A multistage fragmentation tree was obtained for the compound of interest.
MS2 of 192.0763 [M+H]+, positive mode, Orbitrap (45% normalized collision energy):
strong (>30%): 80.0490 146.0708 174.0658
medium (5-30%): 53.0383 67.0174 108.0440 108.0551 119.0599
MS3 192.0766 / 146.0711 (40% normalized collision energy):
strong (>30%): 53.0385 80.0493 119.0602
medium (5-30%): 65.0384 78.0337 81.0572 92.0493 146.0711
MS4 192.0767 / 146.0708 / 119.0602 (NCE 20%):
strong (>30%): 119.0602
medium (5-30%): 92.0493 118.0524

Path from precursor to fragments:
C9H10N3O2+, minus CH2O2 gives C8H8N3+, minus CHN gives C7H7N2+
FORMULA: C9H9N3O2
SMILES: n1ccc2nc(C)c(C(=O)O)c(C)n12
